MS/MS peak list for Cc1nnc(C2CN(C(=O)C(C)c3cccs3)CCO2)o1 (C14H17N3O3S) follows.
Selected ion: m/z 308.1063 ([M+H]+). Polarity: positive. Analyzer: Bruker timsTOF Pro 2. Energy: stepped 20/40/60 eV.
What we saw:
S, >30%	111.0268, 170.0932
M, 5-30%	77.0396, 86.0609, 139.0218, 141.0665, 290.0962, 308.1067
W, <5%	67.0553, 85.0405, 182.0642
